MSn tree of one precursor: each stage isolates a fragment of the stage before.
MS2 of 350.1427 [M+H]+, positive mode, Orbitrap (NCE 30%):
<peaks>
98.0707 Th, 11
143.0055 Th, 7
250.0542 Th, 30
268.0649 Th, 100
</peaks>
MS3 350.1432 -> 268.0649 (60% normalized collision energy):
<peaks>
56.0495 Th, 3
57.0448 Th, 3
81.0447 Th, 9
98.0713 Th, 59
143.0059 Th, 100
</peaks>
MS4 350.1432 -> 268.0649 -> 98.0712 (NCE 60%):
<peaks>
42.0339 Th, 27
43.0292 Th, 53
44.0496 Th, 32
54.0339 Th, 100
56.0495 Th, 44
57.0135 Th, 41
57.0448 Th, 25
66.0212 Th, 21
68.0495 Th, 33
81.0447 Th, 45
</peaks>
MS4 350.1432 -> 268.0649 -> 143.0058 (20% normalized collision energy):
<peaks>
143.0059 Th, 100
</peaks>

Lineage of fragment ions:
C18H22ClFN3O+ -(C6H10)-> C12H12ClFN3O+ -(C8H4ClFO)-> C4H8N3+
C18H22ClFN3O+ -(C6H10)-> C12H12ClFN3O+ -(C5H7N3O)-> C7H5ClF+
1. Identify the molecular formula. C18H21ClFN3O
2. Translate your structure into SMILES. Cc1cc(NC(=O)Cc2ccc(F)c(Cl)c2)n(C2CCCCC2)n1
